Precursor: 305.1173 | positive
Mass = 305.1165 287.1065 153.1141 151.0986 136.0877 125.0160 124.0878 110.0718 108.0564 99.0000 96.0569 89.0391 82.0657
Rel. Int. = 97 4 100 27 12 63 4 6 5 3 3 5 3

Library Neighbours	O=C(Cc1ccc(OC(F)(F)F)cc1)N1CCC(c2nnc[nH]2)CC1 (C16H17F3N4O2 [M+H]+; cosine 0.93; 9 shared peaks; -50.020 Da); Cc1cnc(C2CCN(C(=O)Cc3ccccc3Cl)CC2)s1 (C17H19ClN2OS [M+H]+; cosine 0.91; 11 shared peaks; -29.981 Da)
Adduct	[M+H]+
Candidate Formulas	C15H17ClN4O (+3.1 ppm), C15H16F4O2 (+4.5 ppm), C11H23Cl2FN2O2 (-6.7 ppm), C13H21FN2OS2 (+6.9 ppm), C7H18F2N6O3S (-9.5 ppm); 50 CHNOPSFCl formulas within 10 ppm
Formula	C15H17ClN4O
Fragments	287.1065 C15H16ClN4+; 153.1141 C7H13N4+; 151.0986 C7H11N4+; 136.0877 C7H10N3+; 125.0160 C7H6Cl+; 110.0718 C5H8N3+; 108.0564 C5H6N3+; 89.0391 C7H5+
Smiles	C(=O)(Cc1ccc(Cl)cc1)N1CCC(c2nnc[nH]2)CC1
Name	2-(4-chlorophenyl)-1-[4-(4H-1,2,4-triazol-3-yl)piperidin-1-yl]ethan-1-one
Instrument	Bruker timsTOF Pro 2
Collision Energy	20/40/60 eV combined
Ccs	172.9
